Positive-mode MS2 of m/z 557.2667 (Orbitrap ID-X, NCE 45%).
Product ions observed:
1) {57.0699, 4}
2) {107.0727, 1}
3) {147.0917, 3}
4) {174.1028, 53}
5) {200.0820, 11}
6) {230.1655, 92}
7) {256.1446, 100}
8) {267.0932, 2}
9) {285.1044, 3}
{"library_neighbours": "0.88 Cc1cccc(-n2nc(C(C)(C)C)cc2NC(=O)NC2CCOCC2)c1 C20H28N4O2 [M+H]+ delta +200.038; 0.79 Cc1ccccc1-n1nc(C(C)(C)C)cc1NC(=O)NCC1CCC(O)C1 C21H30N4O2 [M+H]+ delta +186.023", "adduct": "[M+H]+", "formula": "C31H33FN6O3", "class": "Organoheterocyclic compounds > Azoles > Pyrazoles", "smiles": "Cc1ccc(-n2nc(C(C)(C)C)cc2NC(=O)NCc2cc(F)ccc2Oc2ccc3c(cnn3CCO)c2)cc1", "name": "Pexmetinib"}
